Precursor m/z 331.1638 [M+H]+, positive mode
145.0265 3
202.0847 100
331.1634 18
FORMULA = C16H21F3N2O2
FRAGMENTS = 202.0847 C10H11F3N+
NAME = 2-{methyl[(3,4,5-trifluorophenyl)methyl]amino}-N-[(oxolan-2-yl)methyl]propanamide
SMILES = CC(C(=O)NCC1CCCO1)N(C)Cc1cc(F)c(F)c(F)c1
INSTRUMENT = Bruker timsTOF Pro 2
COLLISION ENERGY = 20 eV
CCS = 178.3
